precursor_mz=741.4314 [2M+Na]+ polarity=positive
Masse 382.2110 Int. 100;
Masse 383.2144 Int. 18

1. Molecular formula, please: C20H29N3O3
2. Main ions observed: 382.2110 C20H29N3NaO3+
3. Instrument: Bruker timsTOF Pro 2
4. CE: 40 eV
5. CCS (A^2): 262.8
